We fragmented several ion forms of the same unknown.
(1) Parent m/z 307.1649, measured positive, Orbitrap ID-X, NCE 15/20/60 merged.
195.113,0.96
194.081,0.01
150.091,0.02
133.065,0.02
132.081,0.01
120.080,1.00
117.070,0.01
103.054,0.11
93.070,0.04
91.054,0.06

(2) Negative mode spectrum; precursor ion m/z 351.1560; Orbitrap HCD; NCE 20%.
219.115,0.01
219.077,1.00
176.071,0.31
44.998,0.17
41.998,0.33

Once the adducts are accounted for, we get 306.1576 from 307.1649 as [M+H]+; 306.1578 from 351.1560 as [M+HCOO]-.
Q: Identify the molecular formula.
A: C16H22N2O4
Q: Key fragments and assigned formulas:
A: from the [M+H]+ precursor, 195.113 C10H15N2O2+, 120.080 C8H10N+, 103.054 C8H7+, 93.070 C7H9+, 91.054 C7H7+
Q: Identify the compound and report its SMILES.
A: NC(=O)C(O)C(Cc1ccccc1)NC(=O)OC1CCCC1
